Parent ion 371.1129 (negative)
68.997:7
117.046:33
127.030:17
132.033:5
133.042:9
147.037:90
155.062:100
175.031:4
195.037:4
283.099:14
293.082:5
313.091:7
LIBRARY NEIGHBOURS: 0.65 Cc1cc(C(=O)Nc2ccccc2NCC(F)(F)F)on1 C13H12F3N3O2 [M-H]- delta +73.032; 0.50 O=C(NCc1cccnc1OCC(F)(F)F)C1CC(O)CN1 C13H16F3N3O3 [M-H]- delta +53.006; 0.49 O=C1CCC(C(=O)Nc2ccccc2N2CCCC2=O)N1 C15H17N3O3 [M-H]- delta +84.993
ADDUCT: [M-H]-
CANDIDATE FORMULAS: C19H15F3N4O (+1.0 ppm), C13H17FN6O6 (+2.2 ppm), C17H21FO8 (-5.0 ppm); 120 CHNOPSFCl formulas within 10 ppm
FORMULA: C19H15F3N4O
SMILES: C(Nc1ccccc1NC(=O)c1cnc(-c2ccccc2)nc1)C(F)(F)F
INSTRUMENT: Bruker timsTOF Pro 2
COLLISION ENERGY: 60 eV
CCS: 188.0
